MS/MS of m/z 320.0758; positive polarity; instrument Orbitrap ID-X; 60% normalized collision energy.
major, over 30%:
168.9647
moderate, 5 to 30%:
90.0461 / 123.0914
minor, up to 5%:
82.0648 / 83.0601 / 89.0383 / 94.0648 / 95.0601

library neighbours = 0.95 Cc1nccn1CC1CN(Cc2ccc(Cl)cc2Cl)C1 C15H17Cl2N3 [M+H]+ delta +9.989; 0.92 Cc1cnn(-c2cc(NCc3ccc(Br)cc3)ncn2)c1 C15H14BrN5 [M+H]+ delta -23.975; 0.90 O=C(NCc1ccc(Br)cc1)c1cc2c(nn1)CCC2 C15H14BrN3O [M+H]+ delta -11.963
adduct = [M+H]+
formula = C15H18BrN3
precursor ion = C15H19BrN3+
fragments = 168.9647 C7H6Br+, 123.0914 C7H11N2+, 90.0461 C7H6+, 82.0648 C5H8N+
groups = tertiary amine; benzene ring; imidazole; aryl bromide
smiles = Cc1nccn1CC1CN(Cc2ccccc2Br)C1
